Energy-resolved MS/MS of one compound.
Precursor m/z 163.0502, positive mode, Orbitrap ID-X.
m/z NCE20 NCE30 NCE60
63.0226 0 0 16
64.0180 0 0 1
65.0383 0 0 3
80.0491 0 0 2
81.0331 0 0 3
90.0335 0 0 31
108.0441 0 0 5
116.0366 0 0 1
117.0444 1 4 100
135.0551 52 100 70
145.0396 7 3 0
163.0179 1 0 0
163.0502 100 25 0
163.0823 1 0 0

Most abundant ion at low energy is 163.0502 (C8H7N2O2+); at high energy it is 117.0444 (C7H5N2+).
{"adduct": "[M+H]+", "formula": "C8H6N2O2", "smiles": "c12cc[nH]c1nc(C(=O)O)cc2", "name": "1H-pyrrolo[2,3-b]pyridine-6-carboxylic acid"}
